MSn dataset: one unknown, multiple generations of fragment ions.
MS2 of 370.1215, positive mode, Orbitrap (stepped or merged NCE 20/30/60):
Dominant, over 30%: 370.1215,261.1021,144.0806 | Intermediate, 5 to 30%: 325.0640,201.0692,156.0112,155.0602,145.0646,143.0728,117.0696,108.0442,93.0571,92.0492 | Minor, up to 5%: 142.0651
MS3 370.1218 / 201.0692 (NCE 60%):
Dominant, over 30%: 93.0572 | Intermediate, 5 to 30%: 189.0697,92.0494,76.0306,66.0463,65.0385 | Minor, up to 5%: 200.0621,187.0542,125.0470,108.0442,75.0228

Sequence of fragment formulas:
C19H20N3O3S+, minus C11H7NO gives C8H13N2O2S+
Question: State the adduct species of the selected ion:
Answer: [M+H]+
Question: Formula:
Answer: C19H19N3O3S
Question: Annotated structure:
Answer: CCNS(=O)(=O)c1ccc(NC(=O)Nc2cccc3ccccc23)cc1
